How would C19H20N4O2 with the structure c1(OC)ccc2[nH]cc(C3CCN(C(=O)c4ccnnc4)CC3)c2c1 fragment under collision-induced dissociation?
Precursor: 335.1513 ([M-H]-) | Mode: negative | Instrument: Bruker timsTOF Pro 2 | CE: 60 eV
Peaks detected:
Faint [up to 5%]: 171.069 | Moderate [5 to 30%]: 131.038 / 144.045 / 170.061 / 93.047 | Intense [over 30%]: 157.053 / 158.061 / 79.031
